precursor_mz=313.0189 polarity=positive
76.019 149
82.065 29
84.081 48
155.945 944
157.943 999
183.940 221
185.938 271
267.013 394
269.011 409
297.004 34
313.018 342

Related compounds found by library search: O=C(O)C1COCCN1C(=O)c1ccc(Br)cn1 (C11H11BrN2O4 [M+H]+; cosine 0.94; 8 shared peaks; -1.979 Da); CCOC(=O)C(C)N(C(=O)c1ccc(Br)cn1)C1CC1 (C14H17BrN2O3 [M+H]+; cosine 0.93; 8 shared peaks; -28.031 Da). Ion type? [M+H]+. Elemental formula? C12H13BrN2O3. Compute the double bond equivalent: 7. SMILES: CC1(C(=O)O)CCN(C(=O)c2ccc(Br)cn2)C1. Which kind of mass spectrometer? Bruker timsTOF Pro 2. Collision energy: 20/40/60 eV combined. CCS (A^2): 158.3.
